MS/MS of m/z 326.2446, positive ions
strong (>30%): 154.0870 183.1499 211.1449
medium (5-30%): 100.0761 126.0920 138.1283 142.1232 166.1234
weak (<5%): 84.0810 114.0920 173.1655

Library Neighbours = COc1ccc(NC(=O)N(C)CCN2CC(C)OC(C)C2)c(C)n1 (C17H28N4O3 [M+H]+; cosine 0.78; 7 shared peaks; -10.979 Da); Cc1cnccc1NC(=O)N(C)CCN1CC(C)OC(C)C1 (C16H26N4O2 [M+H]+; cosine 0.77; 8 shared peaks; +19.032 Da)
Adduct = [M+H]+
Neutral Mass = 325.2365
Formula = C17H31N3O3
Fragments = 211.1449 C11H19N2O2+, 183.1499 C10H19N2O+, 154.0870 C8H12NO2+
Diagnostic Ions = 100.0761 = methylene-morpholinium
Smiles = CN(CCN1CCOC(C)(C)C1)C(=O)CC1CCCCNC1=O
Instrument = Bruker timsTOF Pro 2
Collision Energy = 40 eV
Ccs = 172.0
